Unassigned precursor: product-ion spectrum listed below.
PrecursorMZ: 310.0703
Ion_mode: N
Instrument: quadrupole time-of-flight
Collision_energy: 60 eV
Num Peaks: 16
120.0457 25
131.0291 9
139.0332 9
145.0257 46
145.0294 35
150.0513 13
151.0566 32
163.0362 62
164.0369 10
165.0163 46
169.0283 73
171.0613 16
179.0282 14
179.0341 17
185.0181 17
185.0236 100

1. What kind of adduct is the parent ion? [M-H]-
2. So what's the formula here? C15H12F3NO3
3. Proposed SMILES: O=C(O)C1CC1C(=O)NCC#Cc1ccc(C(F)(F)F)cc1
